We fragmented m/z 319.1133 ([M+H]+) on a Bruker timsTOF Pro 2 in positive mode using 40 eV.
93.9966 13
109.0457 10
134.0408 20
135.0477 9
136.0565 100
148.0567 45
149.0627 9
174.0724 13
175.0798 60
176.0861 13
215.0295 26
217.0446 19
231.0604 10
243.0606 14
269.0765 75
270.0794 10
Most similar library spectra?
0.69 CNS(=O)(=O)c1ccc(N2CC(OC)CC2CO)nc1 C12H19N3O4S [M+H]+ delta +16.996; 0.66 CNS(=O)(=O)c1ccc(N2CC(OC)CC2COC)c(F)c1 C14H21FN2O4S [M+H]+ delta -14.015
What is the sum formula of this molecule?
C13H19FN2O4S
Calculated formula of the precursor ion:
C13H20FN2O4S+
Note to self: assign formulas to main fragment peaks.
269.0765 C12H14FN2O2S+; 215.0295 C8H8FN2O2S+; 148.0567 C9H7FN+; 136.0565 C8H7FN+; 134.0408 C8H5FN+
Do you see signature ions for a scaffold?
109.0457 = fluorobenzyl
Unsaturation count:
5
Tentative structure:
CNS(=O)(=O)c1ccc(N2CC(OC)CC2CO)c(F)c1
